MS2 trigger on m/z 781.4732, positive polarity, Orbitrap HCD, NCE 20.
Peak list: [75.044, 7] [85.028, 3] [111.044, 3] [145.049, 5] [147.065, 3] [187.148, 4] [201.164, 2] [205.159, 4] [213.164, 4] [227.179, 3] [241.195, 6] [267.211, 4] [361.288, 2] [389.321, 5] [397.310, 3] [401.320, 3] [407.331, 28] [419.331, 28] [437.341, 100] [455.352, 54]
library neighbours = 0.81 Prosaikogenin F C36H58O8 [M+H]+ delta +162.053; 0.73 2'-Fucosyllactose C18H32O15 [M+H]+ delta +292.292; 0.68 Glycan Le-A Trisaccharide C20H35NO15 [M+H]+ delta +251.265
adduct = [M+H]+
formula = C42H68O13
fragments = 455.352 C30H47O3+, 437.341 C30H45O2+, 407.331 C29H43O+
np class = Terpenoids > Triterpenoids > Oleanane triterpenoids
name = saikosaponin B
smiles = CC1OC(OC2CCC3(C)C(CCC4(C)C3C=CC3=C5CC(C)(C)CCC5(CO)C(O)CC34C)C2(C)CO)C(O)C(OC2OC(CO)C(O)C(O)C2O)C1O
reported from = Bupleurum falcatum, Bupleurum smithii, Bupleurum chinense
